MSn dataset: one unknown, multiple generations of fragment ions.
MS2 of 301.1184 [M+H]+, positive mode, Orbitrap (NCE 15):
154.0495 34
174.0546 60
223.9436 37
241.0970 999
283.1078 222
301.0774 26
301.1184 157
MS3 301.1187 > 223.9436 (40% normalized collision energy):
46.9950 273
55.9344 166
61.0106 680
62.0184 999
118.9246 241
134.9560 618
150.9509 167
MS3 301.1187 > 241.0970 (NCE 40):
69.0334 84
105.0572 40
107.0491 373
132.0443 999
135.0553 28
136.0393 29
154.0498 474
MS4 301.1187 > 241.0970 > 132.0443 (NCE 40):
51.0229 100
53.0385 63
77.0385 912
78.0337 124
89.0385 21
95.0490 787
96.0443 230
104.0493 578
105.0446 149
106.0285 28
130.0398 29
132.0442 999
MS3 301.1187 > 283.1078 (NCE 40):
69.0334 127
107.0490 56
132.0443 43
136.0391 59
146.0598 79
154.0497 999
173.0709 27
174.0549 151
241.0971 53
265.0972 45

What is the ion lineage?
C16H17N2O4+ -(C2H4O2)-> C14H13N2O2+ -(C6H7NO)-> C8H6NO+
C16H17N2O4+ -(H2O)-> C16H15N2O3+
Which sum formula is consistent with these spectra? C16H16N2O4
Deduced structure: O=C(O)CCc1ccc(NC(=O)c2cc(C3CC3)on2)cc1
